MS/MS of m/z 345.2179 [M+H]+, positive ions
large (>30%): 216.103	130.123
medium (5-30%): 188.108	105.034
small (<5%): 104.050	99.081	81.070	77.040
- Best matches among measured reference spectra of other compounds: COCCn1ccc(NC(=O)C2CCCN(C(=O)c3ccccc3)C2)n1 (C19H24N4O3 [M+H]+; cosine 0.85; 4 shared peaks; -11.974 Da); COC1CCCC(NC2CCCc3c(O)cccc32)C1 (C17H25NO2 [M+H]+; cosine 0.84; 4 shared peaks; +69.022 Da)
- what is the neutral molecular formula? C20H28N2O3
- Fragment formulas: 216.103 C13H14NO2+, 130.123 C7H16NO+, 105.034 C7H5O+
- Characteristic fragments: 105.034 = benzoyl; 77.040 = phenyl
- Predicted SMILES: CN(CC1CCCCO1)C(=O)C1CCCCN1C(=O)c1ccccc1
- MS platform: Bruker timsTOF Pro 2
- Which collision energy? stepped 20/40/60 eV
- Collision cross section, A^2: 265.6
